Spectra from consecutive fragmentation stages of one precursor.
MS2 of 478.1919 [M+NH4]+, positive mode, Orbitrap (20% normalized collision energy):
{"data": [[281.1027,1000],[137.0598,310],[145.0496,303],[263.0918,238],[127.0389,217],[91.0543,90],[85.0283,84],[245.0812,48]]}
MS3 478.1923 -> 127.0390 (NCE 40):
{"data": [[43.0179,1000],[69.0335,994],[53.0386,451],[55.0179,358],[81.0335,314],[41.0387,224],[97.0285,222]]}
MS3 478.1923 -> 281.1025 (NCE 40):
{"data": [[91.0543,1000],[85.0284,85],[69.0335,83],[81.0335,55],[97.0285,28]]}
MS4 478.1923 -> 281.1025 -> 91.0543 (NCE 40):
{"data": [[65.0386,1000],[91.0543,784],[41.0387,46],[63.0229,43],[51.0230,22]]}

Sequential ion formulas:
C20H32NO12+ -(C14H25NO9)-> C6H7O3+
C20H32NO12+ -(C6H15NO6)-> C14H17O6+ -(C7H10O6)-> C7H7+
- Candidate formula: C20H28O12
- Chemical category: Organic oxygen compounds > Organooxygen compounds > Carbohydrates and carbohydrate conjugates
- Can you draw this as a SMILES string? O=C(Cc1ccccc1)OCC1OC(OC2OC(CO)C(O)C(O)C2O)C(O)C(O)C1O
